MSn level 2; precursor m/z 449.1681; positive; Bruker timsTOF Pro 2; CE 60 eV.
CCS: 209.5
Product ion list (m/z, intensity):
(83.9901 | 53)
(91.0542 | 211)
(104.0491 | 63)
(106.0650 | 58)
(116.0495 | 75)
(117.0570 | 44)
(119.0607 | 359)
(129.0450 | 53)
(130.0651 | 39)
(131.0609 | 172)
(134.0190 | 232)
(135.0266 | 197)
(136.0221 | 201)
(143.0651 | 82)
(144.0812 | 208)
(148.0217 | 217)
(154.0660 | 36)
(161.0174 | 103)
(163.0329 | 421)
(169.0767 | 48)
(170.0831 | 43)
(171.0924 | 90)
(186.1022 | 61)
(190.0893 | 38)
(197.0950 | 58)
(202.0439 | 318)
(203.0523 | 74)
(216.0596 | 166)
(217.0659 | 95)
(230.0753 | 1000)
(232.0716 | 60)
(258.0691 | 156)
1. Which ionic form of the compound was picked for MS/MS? [M+H]+
2. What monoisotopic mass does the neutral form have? 448.1603
3. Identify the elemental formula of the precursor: C21H29N4O3S2+
4. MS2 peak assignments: 258.0691 C13H12N3OS+; 230.0753 C12H12N3S+; 216.0596 C11H10N3S+; 202.0439 C10H8N3S+; 186.1022 C11H12N3+; 161.0174 C8H5N2S+; 136.0221 C7H6NS+; 106.0650 C7H8N+
5. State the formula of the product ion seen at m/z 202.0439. C10H8N3S+
6. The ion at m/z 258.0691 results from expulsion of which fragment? C8H17NO2S
7. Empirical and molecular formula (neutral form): C21H28N4O3S2
8. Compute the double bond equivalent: 10
9. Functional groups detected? amide; thioether; benzene ring
10. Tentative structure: CCC(C)N(C(=O)CSc1nc(C2CC2)n(-c2ccccc2)n1)C1CCS(=O)(=O)C1
